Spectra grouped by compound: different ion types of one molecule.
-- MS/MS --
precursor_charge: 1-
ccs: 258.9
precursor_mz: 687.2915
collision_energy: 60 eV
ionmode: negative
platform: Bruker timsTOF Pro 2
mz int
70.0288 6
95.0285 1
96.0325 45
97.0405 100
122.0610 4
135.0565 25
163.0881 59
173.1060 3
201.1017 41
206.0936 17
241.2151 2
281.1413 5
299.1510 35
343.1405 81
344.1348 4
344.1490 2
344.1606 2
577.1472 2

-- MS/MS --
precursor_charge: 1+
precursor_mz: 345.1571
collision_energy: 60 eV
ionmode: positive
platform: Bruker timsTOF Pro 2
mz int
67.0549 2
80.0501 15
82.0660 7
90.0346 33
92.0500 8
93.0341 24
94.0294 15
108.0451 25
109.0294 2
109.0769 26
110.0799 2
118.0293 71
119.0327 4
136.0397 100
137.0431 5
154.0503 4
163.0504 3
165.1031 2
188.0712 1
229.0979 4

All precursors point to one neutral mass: 344.1494 from 687.2915 as [2M-H]-; 344.1498 from 345.1571 as [M+H]+.
formula: C17H20N4O4
fragments: from the [2M-H]- precursor, 299.1510 C16H19N4O2-, 201.1017 C12H13N2O-, 163.0881 C9H11N2O-, 135.0565 C7H7N2O-, 97.0405 C4H5N2O-
smiles: CCc1nc(C2(NC(=O)c3ccc(C(=O)O)c(C)n3)CCCC2)no1
